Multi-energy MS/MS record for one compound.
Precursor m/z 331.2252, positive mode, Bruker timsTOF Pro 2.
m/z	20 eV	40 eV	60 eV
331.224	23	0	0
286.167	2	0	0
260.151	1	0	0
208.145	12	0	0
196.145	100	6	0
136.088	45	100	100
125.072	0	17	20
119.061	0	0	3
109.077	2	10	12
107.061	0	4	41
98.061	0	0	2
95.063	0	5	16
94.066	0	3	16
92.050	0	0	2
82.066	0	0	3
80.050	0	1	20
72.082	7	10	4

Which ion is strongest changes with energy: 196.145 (C10H18N3O+) at the low end, 136.088 (C7H10N3+) at the high end.
ADDUCT	[M+H]+
FRAGMENTS	208.145 C11H18N3O+; 196.145 C10H18N3O+; 136.088 C7H10N3+; 125.072 C6H9N2O+; 109.077 C6H9N2+; 107.061 C6H7N2+; 95.063 C5H7N2+; 94.066 C6H8N+
FORMULA	C17H26N6O
SMILES	CCN1CCOC(CNc2ncc(C)c(C)n2)C1c1cnn(C)c1
